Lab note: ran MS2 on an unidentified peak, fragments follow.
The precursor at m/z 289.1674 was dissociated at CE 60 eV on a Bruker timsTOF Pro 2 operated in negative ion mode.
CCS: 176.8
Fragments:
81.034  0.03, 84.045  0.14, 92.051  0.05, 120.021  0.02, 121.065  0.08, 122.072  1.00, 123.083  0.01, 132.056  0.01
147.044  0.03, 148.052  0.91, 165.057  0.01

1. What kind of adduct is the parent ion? [M-H]-
2. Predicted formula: C15H22N4O2
3. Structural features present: amide; lactam; pyrazole
4. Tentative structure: CC(C)C(C(=O)Nc1cc(C2CC2)n[nH]1)N1CCCC1=O
